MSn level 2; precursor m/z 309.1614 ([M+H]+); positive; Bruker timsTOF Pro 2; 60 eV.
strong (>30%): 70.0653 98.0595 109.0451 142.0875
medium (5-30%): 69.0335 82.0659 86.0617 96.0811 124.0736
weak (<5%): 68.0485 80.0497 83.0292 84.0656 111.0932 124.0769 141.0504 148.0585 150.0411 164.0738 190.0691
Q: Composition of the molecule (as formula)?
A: C16H21FN2O3
Q: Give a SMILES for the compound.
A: O=C1CCCN1CC(O)CN1CCOc2c(F)cccc2C1
